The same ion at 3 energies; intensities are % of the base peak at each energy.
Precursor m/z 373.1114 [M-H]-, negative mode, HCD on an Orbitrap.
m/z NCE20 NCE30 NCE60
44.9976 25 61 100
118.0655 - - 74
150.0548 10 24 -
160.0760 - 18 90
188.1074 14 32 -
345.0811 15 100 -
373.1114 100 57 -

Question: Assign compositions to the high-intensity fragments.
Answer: 345.0811 C18H15ClFN2O2-, 188.1074 C12H14NO-
Question: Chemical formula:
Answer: C20H20ClFN2O2
Question: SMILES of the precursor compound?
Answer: c1cc(CNC(=O)C2(c3ccc(NC(C)=O)cc3)CCC2)cc(Cl)c1F
Question: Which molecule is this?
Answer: N-[(3-CHLORO-4-FLUOROPHENYL)METHYL]-1-(4-ACETAMIDOPHENYL)CYCLOBUTANE-1-CARBOXAMIDE
